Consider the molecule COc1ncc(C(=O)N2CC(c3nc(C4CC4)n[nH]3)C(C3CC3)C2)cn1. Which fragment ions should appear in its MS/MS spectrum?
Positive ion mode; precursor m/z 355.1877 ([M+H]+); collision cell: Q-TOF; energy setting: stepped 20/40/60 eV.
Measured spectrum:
96.0083|166
137.0351|706 "C6H5N2O2+"
190.1345|26 "C11H16N3+"
217.1460|49 "C12H17N4+"
355.1896|1000 "C18H23N6O2+"
CCS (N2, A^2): 188.4
